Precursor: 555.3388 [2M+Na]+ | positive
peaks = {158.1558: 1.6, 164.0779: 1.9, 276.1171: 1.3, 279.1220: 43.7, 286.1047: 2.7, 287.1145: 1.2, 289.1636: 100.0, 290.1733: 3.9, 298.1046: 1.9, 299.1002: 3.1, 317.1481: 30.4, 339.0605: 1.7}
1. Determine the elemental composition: C13H22N4O2
2. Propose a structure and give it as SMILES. C1C(CCOC)CCCCN1C(=O)c1cnnn1C
3. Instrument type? Bruker timsTOF Pro 2
4. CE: stepped 20/40/60 eV
5. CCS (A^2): 220.9
